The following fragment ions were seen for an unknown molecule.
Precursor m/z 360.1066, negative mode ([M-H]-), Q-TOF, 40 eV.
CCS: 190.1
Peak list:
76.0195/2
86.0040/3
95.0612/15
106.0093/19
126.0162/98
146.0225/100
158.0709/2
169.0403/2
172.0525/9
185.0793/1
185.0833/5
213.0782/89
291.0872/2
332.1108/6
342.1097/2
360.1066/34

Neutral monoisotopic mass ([M-H]-): 360.1066 + 1.0073 = 361.1139 Da
With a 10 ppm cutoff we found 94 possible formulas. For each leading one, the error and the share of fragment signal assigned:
C13H21FN5O2PS +0.3 ppm, 99%
C12H17F2N7O2S +1.7 ppm, 99%
C12H28NO5PS2 -2.1 ppm, 97%
C14H23N3O4S2 +2.4 ppm, 96%
C17H14F3N5O -3.2 ppm, 99%
Rather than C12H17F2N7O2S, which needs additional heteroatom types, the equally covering C17H14F3N5O is selected (-3.2 ppm, RDBE 12).
Top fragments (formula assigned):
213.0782 C11H9N4O-, loss of C6H4F3N
146.0225 C6H3F3N-, loss of C11H10N4O
126.0162 C6H2F2N-, loss of C11H11FN4O
106.0093 C6HFN-, loss of C11H12F2N4O
95.0612 C5H7N2-, loss of C12H6F3N3O
The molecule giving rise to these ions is Cc1cc(C)n(-c2ccc(NC(=O)c3ccc(C(F)(F)F)cn3)cn2)n1 (C17H14F3N5O).
